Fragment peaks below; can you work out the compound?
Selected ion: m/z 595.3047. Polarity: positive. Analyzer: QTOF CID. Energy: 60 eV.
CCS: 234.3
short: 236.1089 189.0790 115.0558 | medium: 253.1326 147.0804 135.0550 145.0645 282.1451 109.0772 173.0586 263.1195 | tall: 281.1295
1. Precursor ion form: [2M+H]+
2. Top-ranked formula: C17H19N3O2
3. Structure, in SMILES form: COc1cccc2c1CCC2(N)C(=O)NCc1cccnc1
